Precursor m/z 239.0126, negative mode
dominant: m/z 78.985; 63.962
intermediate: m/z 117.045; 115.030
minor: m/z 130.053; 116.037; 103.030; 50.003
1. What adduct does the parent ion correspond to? [M-H]-
2. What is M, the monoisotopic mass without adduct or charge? 240.0205
3. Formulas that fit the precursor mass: C8H10ClFO5 (-0.8 ppm), C9H8N2O4S (-2.5 ppm), C9H14ClFS2 (-4.5 ppm), C15H3F3 (+5.0 ppm); 15 CHNOPSFCl formulas within 5 ppm
4. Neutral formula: C9H8N2O4S
5. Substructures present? carboxylic acid; sulfone; pyridine; imidazole
6. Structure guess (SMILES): CS(=O)(=O)c1nc(C(=O)O)c2ccccn12
7. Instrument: Orbitrap ID-X
8. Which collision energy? NCE 60
